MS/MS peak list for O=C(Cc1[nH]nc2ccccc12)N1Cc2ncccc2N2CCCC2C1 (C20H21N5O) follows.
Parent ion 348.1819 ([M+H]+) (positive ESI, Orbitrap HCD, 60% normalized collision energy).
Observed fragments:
131.0601 100 C8H7N2+
173.1073 75 C11H13N2+
159.0551 33 C9H7N2O+
190.1338 30 C11H16N3+
161.1072 17 C10H13N2+
159.0915 16 C10H11N2+
189.1259 9 C11H15N3+
121.0758 8 C7H9N2+
145.0758 8 C9H9N2+
119.0601 7 C7H7N2+
82.0649 7 C5H8N+
158.0837 7 C10H10N2+
104.0492 6 C7H6N+
147.0915 5 C9H11N2+
171.0917 4 C11H11N2+
132.0679 3 C8H8N2+
200.1181 3 C12H14N3+
216.1132 3 C12H14N3O+
132.0806 3 C9H10N+
157.0756 3 C10H9N2+
